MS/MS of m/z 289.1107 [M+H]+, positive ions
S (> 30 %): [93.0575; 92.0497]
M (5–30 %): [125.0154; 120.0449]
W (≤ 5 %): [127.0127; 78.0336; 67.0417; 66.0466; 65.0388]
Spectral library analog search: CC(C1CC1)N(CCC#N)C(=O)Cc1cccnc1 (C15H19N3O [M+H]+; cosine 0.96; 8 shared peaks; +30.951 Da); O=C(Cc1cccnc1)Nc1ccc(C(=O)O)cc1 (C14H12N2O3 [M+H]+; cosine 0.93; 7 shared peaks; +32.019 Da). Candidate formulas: C8H19Cl2FN6 (+0.7 ppm), C16H17ClN2O (+1.7 ppm), C10H19ClF2N2O3 (-6.3 ppm), C9H22ClN2O4P (+9.9 ppm); 40 CHNOPSFCl formulas within 10 ppm. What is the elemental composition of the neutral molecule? C16H17ClN2O. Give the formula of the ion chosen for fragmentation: C16H18ClN2O+. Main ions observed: 120.0449 C7H6NO+, 93.0575 C6H7N+, 92.0497 C6H6N+. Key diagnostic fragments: 125.0154 = chlorobenzyl. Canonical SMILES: CC(Cc1ccccc1Cl)NC(=O)Cc1cccnc1. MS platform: Bruker timsTOF Pro 2. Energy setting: 60 eV. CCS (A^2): 166.2.
